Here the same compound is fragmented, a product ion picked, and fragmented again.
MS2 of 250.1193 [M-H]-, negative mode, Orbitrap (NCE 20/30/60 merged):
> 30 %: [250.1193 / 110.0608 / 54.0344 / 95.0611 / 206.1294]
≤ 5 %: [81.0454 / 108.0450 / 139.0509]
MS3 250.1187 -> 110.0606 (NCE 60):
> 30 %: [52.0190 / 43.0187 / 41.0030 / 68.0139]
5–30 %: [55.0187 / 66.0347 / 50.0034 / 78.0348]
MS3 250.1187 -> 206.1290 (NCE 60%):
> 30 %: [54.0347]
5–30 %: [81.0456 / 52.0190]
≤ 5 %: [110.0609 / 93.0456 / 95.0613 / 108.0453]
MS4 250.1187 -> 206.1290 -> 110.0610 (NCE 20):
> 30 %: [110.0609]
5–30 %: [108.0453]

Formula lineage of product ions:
C12H16N3O3- -(C6H8N2O2)-> C6H8NO-
C12H16N3O3- -(CO2)-> C11H16N3O- -(C5H8N2)-> C6H8NO-
- Suggest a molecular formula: C12H17N3O3
- Proposed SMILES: O=C(O)C1CCCCN1C(=O)c1cc(C)nn1C
